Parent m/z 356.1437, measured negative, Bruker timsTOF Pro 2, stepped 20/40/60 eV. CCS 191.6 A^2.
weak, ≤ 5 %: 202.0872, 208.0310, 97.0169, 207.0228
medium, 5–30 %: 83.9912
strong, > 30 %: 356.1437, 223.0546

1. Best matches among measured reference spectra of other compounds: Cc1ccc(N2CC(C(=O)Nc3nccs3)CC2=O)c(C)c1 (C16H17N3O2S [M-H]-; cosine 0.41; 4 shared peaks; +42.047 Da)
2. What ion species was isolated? [M-H]-
3. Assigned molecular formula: C19H23N3O2S
4. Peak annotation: 223.0546 C10H11N2O2S-; 83.9912 C3H2NS-
5. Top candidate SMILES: Cc1cccc(N2CC(C(=O)NC(C)(C)c3nccs3)CC2=O)c1C
6. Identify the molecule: 1-(2,3-dimethylphenyl)-5-oxo-N-[2-(1,3-thiazol-2-yl)propan-2-yl]pyrrolidine-3-carboxamide
